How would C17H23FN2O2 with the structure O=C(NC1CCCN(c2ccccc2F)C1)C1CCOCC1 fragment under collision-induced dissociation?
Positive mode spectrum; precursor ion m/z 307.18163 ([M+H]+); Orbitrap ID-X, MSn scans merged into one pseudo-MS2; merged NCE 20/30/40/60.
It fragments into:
{"peak_list": [[51.02294,4],[55.05418,6],[67.05411,7],[74.01508,13],[75.02290,92],[84.08067,13],[95.02910,13],[109.04474,6],[113.03963,37],[122.03994,85],[123.02394,7],[123.03519,30],[124.05562,5],[135.04780,4],[136.05562,11],[148.05561,4],[150.07129,43],[178.10265,100],[196.13308,40],[307.18215,11]]}
